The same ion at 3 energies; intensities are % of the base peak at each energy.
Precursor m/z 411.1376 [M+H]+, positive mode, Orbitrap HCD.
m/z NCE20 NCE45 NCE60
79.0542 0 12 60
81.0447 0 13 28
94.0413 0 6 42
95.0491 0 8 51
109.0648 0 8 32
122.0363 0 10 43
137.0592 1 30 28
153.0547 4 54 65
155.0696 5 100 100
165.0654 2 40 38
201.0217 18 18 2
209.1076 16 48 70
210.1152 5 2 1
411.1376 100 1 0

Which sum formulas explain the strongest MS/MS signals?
209.1076 C14H13N2+; 201.0217 C8H9O4S+; 137.0592 C8H9O2+; 122.0363 C7H6O2+; 109.0648 C7H9O+; 95.0491 C6H7O+; 94.0413 C6H6O+; 81.0447 C4H5N2+
Give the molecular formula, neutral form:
C22H22N2O4S
Suggested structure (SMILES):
c1cc(OC)c(OC)cc1S(=O)(=O)N1CCN=C1Cc1cccc2ccccc12
Proper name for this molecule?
1-[(3,4-dimethoxyphenyl)sulfonyl]-2-(naphthylmethyl)-2-imidazoline
